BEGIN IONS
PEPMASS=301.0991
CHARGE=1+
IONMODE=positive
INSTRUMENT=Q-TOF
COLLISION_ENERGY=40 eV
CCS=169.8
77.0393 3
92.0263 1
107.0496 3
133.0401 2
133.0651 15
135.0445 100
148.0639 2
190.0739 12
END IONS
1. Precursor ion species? [M+H]+
2. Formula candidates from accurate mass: C8H15ClF2N6O2 (+1.7 ppm), C8H20N4O4S2 (-2.6 ppm), C16H13FN2O3 (+2.7 ppm), C10H18ClFN2O5 (+10.0 ppm); 50 CHNOPSFCl formulas within 10 ppm
3. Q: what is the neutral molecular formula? C16H13FN2O3
4. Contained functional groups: methoxy; benzene ring; aryl fluoride
5. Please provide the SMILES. COc1ccc(-c2nnc(COc3ccccc3F)o2)cc1
